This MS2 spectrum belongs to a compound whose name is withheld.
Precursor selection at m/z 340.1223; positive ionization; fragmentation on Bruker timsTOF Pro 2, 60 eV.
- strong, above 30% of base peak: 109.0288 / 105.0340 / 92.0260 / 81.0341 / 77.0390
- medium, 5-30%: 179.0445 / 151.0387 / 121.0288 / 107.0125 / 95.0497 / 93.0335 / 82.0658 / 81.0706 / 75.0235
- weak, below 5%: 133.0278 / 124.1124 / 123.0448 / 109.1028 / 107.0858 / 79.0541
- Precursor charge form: [M+H]+
- What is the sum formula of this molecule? C16H21NO5S
- Chemical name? rac-2-{4-[(3aR,7aR)-octahydro-1H-indole-1-sulfonyl]phenoxy}acetic acid
- Suggested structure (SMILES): c1cc(OCC(=O)O)ccc1S(=O)(=O)N1CCC2CCCCC21
